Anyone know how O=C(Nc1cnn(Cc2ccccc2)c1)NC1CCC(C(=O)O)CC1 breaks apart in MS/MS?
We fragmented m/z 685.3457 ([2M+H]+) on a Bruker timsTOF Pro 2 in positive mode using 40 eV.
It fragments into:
(343.177,100)(C18H23N4O3+)  (174.103,5)(C10H12N3+)
(144.102,7)(C7H14NO2+)  (126.092,14)(C7H12NO+)
CCS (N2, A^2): 267.6
